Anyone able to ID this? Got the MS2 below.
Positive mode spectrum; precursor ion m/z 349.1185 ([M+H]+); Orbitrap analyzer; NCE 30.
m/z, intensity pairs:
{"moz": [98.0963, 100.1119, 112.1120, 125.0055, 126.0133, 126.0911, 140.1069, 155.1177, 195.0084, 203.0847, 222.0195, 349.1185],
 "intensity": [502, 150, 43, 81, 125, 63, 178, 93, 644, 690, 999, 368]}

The [M+H]+ assignment implies a neutral mass of 349.1185 - 1.0073 = 348.1112 Da.
Of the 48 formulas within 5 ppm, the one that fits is C15H19F3N2O2S (-2.0 ppm, RDBE 6).
Identify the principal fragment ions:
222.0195 C8H7F3NOS+, loss of C7H13NO
203.0847 C8H15N2O2S+, loss of C7H5F3
140.1069 C8H14NO+, loss of C7H6F3NOS
100.1119 C6H14N+, loss of C9H6F3NO2S
98.0963 C6H12N+, loss of C9H8F3NO2S
Best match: O=C(CN=S(=O)(c1ccccc1)C(F)(F)F)N1CCCCCC1 [C15H19F3N2O2S]
Caveat: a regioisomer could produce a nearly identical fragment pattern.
